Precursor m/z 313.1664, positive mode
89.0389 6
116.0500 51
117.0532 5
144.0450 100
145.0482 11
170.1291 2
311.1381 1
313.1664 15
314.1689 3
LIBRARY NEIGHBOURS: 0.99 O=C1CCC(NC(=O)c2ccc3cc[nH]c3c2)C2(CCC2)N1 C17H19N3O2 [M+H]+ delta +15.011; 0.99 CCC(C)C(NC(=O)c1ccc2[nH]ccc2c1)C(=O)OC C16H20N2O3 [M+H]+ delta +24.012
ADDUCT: [M+H]+
FORMULA: C17H20N4O2
GROUPS: amide; urea; benzene ring; indole; piperidine
SMILES: O=C(c1ccc2[nH]ccc2c1)N1CCCC(N2CCNC2=O)C1
NAME: 1-[1-(1H-indole-5-carbonyl)piperidin-3-yl]imidazolidin-2-one
INSTRUMENT: Bruker timsTOF Pro 2
COLLISION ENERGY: stepped 20/40/60 eV
CCS: 171.7
